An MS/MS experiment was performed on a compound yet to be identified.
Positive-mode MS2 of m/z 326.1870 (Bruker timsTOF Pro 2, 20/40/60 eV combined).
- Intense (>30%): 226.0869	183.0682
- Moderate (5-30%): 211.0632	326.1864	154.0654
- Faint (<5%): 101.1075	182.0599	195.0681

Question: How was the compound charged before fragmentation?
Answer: [M+H]+
Question: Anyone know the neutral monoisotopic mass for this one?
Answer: 325.1790
Question: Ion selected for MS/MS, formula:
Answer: C19H24N3O2+
Question: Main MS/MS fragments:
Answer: 226.0869 C14H12NO2+; 211.0632 C13H9NO2+; 183.0682 C12H9NO+
Question: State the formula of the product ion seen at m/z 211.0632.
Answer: C13H9NO2+
Question: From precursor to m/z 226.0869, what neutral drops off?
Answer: C5H12N2
Question: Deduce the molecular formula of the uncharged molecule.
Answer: C19H23N3O2
Question: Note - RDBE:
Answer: 10
Question: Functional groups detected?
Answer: amide; methoxy; secondary amine; aniline nitrogen; benzene ring; pyrrolidine
Question: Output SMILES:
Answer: COc1ccc(Nc2ccccc2C(=O)N(C)C2CCNC2)cc1
